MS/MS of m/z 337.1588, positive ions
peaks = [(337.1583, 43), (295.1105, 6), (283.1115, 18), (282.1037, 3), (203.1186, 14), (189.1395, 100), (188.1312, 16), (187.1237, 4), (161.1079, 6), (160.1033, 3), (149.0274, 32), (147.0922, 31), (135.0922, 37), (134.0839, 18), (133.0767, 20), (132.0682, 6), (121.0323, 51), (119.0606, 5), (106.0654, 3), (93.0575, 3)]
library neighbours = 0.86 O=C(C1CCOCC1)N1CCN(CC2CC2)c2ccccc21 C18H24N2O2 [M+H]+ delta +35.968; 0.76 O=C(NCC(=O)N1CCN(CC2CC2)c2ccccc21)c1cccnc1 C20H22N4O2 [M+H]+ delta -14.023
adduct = [M+H]+
formula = C17H24N2O3S
fragments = 189.1395 C12H17N2+; 135.0922 C8H11N2+; 121.0323 C4H9O2S+
smiles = CS(=O)(=O)CCCC(=O)N1CCN(CC2CC2)c2ccccc21
instrument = Bruker timsTOF Pro 2
collision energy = 20/40/60 eV combined
ccs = 172.2
